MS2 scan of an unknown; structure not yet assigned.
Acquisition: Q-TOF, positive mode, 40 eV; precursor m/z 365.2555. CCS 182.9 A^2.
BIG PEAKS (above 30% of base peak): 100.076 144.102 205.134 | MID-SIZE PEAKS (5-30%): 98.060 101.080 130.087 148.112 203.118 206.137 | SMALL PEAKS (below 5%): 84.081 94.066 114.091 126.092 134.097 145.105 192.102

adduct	[M+H]+
formula	C19H32N4O3
smiles	c1cc(C(=O)NC)n(C)c1C1CCCCN1CC(O)CN1CCOCC1
